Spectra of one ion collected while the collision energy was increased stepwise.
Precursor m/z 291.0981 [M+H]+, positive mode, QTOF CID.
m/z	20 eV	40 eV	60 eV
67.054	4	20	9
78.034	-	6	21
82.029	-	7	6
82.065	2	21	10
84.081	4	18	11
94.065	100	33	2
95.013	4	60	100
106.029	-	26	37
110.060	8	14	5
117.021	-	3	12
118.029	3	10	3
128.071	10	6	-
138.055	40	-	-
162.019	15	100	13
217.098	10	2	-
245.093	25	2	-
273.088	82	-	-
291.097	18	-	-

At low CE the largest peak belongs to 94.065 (C6H8N+); by high CE, 95.013 (C5H3O2+) is largest.
FRAGMENTS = 273.088 C14H13N2O4+; 245.093 C13H13N2O3+; 162.019 C8H4NO3+; 138.055 C7H8NO2+; 117.021 C7H3NO+; 110.060 C6H8NO+; 106.029 C6H4NO+; 95.013 C5H3O2+
FORMULA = C14H14N2O5
SMILES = O=C(O)C1CCCN(C(=O)c2cc(-c3ccco3)on2)C1
